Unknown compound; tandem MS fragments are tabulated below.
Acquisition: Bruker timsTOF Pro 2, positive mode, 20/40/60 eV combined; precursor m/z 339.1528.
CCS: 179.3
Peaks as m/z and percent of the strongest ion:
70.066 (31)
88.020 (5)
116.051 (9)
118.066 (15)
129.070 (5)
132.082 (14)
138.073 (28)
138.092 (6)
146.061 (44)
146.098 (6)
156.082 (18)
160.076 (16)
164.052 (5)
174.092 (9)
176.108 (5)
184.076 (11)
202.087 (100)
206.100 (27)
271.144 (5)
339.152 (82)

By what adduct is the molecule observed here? [M+H]+. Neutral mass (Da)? 338.1442. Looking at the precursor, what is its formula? C17H21F2N2O3+. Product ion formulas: 206.100 C9H14F2NO2+, 160.076 C10H10NO+, 156.082 C8H11FNO+, 146.061 C6H9FNO2+, 138.073 C5H10F2NO+, 132.082 C6H11FNO+, 118.066 C5H9FNO+, 70.066 C4H8N+. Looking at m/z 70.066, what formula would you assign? C4H8N+. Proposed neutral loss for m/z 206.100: C8H7NO. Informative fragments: 70.066 = pyrrolinium (proline/pyrrolidine immonium). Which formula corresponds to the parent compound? C17H20F2N2O3. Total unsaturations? 8. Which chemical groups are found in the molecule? amide, lactam, benzene ring, pyrrolidine. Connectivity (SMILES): O=C1Cc2cc(CCCC(=O)N3CCC(OC(F)F)C3)ccc2N1. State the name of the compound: 5-{4-[(3S)-3-(difluoromethoxy)pyrrolidin-1-yl]-4-oxobutyl}-2,3-dihydro-1H-indol-2-one.
